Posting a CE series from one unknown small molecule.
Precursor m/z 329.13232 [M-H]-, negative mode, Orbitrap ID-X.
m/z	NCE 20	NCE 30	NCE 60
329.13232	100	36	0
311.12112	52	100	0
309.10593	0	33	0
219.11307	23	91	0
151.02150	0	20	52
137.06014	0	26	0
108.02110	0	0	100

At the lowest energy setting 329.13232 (C18H21N2O2S-) is the base peak; at the highest, 108.02110 (C6H4O2-) is.
Can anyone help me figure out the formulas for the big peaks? 311.12112 C18H19N2OS-; 219.11307 C12H15N2O2-; 108.02110 C6H4O2-
Provide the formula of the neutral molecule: C18H22N2O2S
In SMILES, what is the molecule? CN(C)c1cccc(C(=O)NCC2(O)CCCc3sccc32)c1
